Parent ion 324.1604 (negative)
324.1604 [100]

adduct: [M-H]-
formula: C20H23NO3
instrument: Orbitrap ID-X
collision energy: NCE 20
